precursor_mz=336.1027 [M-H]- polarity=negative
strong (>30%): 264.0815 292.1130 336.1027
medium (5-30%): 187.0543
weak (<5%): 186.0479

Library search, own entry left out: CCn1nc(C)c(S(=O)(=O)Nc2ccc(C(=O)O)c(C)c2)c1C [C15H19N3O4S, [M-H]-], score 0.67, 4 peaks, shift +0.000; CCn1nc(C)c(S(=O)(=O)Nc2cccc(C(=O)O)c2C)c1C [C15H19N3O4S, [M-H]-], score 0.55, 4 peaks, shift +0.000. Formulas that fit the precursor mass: C15H19N3O4S (+1.0 ppm), C12H17F6NO3 (-3.8 ppm), C9H21F2N3O6S (-5.7 ppm); 67 CHNOPSFCl formulas within 10 ppm. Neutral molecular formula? C15H19N3O4S. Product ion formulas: 292.1130 C14H18N3O2S-, 264.0815 C12H14N3O2S-, 187.0543 C7H11N2O2S-. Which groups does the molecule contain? carboxylic acid, aniline nitrogen, sulfonamide, benzene ring, pyrazole. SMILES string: CCn1nc(C)c(S(=O)(=O)Nc2ccc(C)c(C(=O)O)c2)c1C. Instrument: Bruker timsTOF Pro 2. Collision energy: 20 eV. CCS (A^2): 172.9.
